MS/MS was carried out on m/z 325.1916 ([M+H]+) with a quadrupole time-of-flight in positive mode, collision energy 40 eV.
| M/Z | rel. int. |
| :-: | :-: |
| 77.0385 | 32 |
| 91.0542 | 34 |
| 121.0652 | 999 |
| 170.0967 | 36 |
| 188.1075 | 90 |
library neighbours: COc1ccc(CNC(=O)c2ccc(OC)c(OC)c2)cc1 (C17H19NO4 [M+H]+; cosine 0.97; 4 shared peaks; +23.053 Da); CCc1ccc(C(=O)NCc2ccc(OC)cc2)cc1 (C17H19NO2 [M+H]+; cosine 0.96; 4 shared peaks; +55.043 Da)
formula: C20H24N2O2
precursor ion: C20H25N2O2+
groups: lactam; methoxy; secondary amine; benzene ring
smiles: COc1ccc(CNC(C)c2cccc(N3CCCC3=O)c2)cc1
